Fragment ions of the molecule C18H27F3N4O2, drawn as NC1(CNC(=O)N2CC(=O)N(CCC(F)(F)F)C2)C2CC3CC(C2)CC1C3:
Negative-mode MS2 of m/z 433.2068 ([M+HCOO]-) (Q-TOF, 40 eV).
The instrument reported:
161.054:6 181.060:100[C6H8F3N2O-] 205.135:23[C12H17N2O-] 262.157:6 291.182:11[C15H23N4O2-] 367.196:15[C18H25F2N4O2-] 387.202:4[C18H26F3N4O2-]
Ion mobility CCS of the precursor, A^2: 200.6
